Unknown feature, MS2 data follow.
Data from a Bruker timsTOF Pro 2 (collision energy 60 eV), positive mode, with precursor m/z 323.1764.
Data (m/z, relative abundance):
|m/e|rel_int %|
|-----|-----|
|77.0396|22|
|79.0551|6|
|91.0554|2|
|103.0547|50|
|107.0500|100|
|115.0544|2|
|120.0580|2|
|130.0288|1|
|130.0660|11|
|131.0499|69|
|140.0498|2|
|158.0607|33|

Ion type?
[M+H]+
Provide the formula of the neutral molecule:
C20H22N2O2
What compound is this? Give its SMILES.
CC(Cc1ccc(O)cc1)N(C)Cc1cc2ccccc2c(=O)[nH]1
Compound:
3-({[1-(4-hydroxyphenyl)propan-2-yl](methyl)amino}methyl)-1,2-dihydroisoquinolin-1-one
